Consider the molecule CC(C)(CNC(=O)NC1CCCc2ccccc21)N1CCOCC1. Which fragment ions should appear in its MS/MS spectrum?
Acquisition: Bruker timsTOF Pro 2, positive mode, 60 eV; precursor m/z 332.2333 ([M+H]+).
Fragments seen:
strong (>30%): 72.081 [C4H10N+] 91.054 [C7H7+] 131.086 [C10H11+]
medium (5-30%): 88.076 [C4H10NO+] 115.054 [C9H7+] 116.062 [C9H8+] 129.070 [C10H9+]
Ion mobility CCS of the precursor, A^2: 182.1
